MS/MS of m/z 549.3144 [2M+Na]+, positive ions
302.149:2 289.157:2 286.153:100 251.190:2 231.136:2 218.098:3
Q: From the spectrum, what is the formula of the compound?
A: C14H21N3O2
Q: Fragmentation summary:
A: 286.153 C14H21N3NaO2+
Q: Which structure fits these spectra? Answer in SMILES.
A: O=C(NC1CCCC1N1CCC(O)C1)c1ccc[nH]1
Q: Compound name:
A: N-[(1R,2S)-2-(3-hydroxypyrrolidin-1-yl)cyclopentyl]-1H-pyrrole-2-carboxamide
Q: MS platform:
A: Bruker timsTOF Pro 2
Q: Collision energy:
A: 20 eV
Q: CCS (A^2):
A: 225.2
